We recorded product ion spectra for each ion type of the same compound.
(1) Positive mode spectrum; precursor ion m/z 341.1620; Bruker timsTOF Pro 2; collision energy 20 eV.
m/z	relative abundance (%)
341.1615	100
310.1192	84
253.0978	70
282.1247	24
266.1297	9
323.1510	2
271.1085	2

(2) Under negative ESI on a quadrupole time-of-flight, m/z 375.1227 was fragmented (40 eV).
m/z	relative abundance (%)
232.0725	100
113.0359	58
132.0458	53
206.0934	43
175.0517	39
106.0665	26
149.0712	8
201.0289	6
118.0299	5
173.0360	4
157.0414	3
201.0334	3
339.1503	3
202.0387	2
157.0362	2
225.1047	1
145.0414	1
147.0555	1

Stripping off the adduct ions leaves 340.1547 from 341.1620 as [M+H]+; 340.1533 from 375.1227 as [M+Cl]-.
{"formula": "C18H20N4O3", "fragments": "from the [M+H]+ precursor, 310.1192 C17H16N3O3+; 282.1247 C16H16N3O2+; 266.1297 C16H16N3O+; 253.0978 C15H13N2O2+", "smiles": "c1cc(CC(=O)Nc2cccc(C(=O)NCC(=O)NC)c2)cnc1C", "name": "N-methyl-2-({3-[2-(6-methylpyridin-3-yl)acetamido]phenyl}formamido)acetamide"}
